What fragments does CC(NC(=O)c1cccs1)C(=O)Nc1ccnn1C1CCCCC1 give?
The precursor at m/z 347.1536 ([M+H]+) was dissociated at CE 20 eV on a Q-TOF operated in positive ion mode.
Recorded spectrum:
84.0559	100	C3H6N3+
110.9902	6	C5H3OS+
154.0326	34	C7H8NOS+
166.1346	21	C9H16N3+
182.0276	65	C8H8NO2S+
184.0244	4
265.0755	14	C11H13N4O2S+
347.1547	72	C17H23N4O2S+
CCS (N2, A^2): 180.8
